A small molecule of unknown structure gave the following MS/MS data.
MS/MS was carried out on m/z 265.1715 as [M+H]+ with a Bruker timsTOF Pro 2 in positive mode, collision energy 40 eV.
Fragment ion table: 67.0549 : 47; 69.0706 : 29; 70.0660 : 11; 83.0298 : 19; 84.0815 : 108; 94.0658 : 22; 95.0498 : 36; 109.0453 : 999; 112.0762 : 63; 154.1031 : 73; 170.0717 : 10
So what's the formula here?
C15H21FN2O
Structure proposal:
CCN(Cc1cccc(F)c1)C(=O)C1CCCC1N
What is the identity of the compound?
2-amino-N-ethyl-N-[(3-fluorophenyl)methyl]cyclopentane-1-carboxamide
